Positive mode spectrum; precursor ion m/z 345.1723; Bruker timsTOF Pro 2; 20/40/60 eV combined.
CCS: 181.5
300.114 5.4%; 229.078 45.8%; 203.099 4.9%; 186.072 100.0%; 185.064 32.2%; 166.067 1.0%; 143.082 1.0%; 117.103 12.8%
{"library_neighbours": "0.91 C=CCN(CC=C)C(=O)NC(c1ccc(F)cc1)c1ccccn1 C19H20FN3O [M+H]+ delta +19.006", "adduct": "[M+H]+", "candidate_formulas": "C9H23F2N8O2P (+0.2 ppm), C18H21FN4O2 (+0.5 ppm), C10H20N10O4 (-5.4 ppm), C11H26F2N6S2 (+6.3 ppm), C13H27F2N2O4P (-7.6 ppm); 51 CHNOPSFCl formulas within 10 ppm", "formula": "C18H21FN4O2", "fragments": "229.078 C13H10FN2O+, 186.072 C12H9FN+, 185.064 C12H8FN+", "groups": "amide, urea, benzene ring, pyridine, aryl fluoride", "smiles": "CC(NC(=O)NC(c1cccc(F)c1)c1ccccn1)C(=O)N(C)C", "name": "(2S)-2-({[(3-fluorophenyl)(pyridin-2-yl)methyl]carbamoyl}amino)-N,N-dimethylpropanamide"}
